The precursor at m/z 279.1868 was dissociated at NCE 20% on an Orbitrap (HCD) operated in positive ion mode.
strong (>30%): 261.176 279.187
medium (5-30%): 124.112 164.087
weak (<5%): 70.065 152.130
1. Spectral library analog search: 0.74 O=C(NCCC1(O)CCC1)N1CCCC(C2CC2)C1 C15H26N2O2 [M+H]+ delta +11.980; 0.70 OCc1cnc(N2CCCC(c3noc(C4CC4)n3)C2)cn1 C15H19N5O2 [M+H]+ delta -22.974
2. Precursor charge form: [M+H]+
3. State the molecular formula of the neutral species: C16H23FN2O
4. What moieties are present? alcohol, tertiary amine, benzene ring, piperazine, aryl fluoride
5. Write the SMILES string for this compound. C(C(O)C1CC1)N1CCN(Cc2ccccc2F)CC1
